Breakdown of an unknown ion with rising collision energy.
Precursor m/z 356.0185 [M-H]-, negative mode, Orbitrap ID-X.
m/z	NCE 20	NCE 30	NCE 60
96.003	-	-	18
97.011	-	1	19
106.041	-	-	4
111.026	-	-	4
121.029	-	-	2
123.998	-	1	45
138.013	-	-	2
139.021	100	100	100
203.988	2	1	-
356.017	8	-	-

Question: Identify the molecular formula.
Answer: C15H16ClNO3S2
Question: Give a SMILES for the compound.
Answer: CC(=O)c1ccc(CCNS(=O)(=O)c2cccc(Cl)c2C)s1
